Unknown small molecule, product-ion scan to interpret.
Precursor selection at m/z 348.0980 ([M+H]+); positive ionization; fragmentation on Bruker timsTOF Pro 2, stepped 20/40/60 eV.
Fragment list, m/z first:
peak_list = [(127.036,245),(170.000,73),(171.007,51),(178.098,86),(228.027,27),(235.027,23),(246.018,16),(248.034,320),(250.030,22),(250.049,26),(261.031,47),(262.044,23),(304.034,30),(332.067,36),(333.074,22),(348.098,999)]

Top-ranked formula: C17H15F2N3OS. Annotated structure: c1(CC)c(CC)n[nH]c(=O)c1-c1nc(-c2cc(F)ccc2F)cs1.
